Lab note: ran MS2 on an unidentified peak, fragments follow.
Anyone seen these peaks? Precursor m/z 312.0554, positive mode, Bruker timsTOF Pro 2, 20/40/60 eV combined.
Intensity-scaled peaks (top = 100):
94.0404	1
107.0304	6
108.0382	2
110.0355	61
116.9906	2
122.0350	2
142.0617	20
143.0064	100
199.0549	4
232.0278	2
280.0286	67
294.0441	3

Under [M+H]+, neutral M equals 312.0554 - 1.0073 = 311.0481 Da.
Of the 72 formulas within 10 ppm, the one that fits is C13H11ClFN3O3 (+2.7 ppm, RDBE 9).
Breaking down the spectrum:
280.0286 C12H8ClFN3O2+, loss of methanol (CH4O)
143.0064 C7H5ClF+, loss of C6H7N3O3
107.0304 C7H4F+, loss of C6H8ClN3O3
For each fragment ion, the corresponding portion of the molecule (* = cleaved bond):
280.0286 *C(=O)c1n[nH]cc1NC(=O)Cc1c(F)cccc1Cl
143.0064 *Cc1c(F)cccc1Cl
107.0304 *Cc1c(*)cccc1F
The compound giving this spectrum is methyl 4-[2-(2-chloro-6-fluorophenyl)acetamido]-1H-pyrazole-3-carboxylate, C13H11ClFN3O3, SMILES COC(=O)c1n[nH]cc1NC(=O)Cc1c(F)cccc1Cl.
